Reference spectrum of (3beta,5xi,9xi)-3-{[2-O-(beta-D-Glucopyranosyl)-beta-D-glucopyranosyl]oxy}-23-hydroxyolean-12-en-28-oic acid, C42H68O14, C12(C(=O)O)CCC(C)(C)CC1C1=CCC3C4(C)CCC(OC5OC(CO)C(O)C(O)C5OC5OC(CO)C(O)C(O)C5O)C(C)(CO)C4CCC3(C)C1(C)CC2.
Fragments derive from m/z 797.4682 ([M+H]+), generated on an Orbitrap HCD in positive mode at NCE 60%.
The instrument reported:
[
81.0696: 39
85.0281: 100
93.0697: 33
95.0853: 58
105.0697: 44
107.0853: 49
109.1010: 32
119.0854: 59
121.1010: 35
133.1012: 36
147.1168: 37
189.1640: 45
]
